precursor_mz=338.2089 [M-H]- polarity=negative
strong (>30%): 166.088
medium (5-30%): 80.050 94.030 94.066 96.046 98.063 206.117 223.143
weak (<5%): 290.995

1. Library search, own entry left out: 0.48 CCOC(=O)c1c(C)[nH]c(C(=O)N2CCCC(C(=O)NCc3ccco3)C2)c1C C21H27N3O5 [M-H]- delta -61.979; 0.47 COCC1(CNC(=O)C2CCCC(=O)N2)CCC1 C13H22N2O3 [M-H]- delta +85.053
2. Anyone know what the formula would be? C17H29N3O4
3. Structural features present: amide; alcohol; piperidine
4. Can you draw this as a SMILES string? CNC(=O)CC1(O)CCCN(C(=O)C2(NC(C)=O)CCCCC2)C1
5. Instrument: Bruker timsTOF Pro 2
6. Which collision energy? 60 eV
7. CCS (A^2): 177.1
